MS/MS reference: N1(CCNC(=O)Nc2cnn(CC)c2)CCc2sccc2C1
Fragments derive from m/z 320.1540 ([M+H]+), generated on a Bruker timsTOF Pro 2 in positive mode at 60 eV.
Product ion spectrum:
181.110 <89>
166.069 <9>
153.078 <45>
152.070 <4>
138.103 <7>
138.067 <77>
137.083 <4>
137.043 <9>
126.065 <3>
123.027 <8>
121.040 <4>
112.088 <13>
110.072 <100>
110.036 <53>
99.056 <24>
95.061 <6>
83.061 <3>
82.040 <6>
77.039 <4>
73.076 <6>
